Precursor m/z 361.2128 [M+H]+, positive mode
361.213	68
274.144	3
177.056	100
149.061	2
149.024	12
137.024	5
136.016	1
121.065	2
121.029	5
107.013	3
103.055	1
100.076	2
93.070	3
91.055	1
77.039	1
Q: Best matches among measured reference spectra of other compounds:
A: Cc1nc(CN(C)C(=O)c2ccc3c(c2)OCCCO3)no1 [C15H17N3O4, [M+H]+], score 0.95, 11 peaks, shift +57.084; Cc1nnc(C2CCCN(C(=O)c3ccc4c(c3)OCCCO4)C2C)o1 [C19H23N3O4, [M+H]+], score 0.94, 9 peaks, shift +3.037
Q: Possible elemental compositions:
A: C20H28N2O4 (+1.7 ppm), C14H29N6O3P (+4.6 ppm), C14H30F2N2O6 (-4.6 ppm), C18H25FN6O (-5.2 ppm); 41 CHNOPSFCl formulas within 10 ppm
Q: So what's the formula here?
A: C20H28N2O4
Q: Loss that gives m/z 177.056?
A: C10H20N2O
Q: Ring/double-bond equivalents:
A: 8
Q: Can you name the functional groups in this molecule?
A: amide, tertiary amine, benzene ring, piperidine, morpholine
Q: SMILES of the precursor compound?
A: O=C(c1ccc2c(c1)OCCCO2)N1CCCC(CN2CCOCC2)C1
Q: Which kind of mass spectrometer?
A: Bruker timsTOF Pro 2
Q: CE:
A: stepped 20/40/60 eV
Q: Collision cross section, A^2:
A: 188.9
